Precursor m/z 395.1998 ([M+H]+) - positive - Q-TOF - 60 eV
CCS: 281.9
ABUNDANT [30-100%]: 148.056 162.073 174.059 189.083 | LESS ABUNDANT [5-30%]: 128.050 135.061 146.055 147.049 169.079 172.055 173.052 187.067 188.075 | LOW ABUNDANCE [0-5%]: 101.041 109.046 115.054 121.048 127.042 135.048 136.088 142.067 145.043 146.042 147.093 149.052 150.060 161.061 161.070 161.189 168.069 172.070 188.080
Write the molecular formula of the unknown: C21H23FN6O. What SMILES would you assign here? Cn1ccc(C(NC(=O)N2CCC(c3ccncn3)CC2)c2ccc(F)cc2)n1. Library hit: N-[(4-fluorophenyl)(1-methyl-1H-pyrazol-3-yl)methyl]-4-(pyrimidin-4-yl)piperidine-1-carboxamide.
